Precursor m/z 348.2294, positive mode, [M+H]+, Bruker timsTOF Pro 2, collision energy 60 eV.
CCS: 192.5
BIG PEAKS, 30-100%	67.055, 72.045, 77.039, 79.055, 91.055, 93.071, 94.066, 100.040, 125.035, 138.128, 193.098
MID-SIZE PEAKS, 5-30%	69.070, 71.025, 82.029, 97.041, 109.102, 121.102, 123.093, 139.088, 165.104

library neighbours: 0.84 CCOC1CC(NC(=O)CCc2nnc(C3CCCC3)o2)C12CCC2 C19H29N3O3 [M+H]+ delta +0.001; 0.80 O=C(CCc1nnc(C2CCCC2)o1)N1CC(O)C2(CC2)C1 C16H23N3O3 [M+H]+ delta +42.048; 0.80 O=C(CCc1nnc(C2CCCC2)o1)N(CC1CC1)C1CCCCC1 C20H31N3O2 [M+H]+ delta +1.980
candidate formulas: C19H29N3O3 (+3.5 ppm), C9H27F2N9O3 (+4.7 ppm), C13H30N7O2P (+6.5 ppm), C14H27F2N7O (-6.9 ppm), C16H30F5NO (-7.6 ppm); 19 CHNOPSFCl formulas within 10 ppm
formula: C19H29N3O3
precursor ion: C19H30N3O3+
smiles: C12CCCCC1(O)CCN(C(=O)CCc1nnc(C3CCCC3)o1)C2
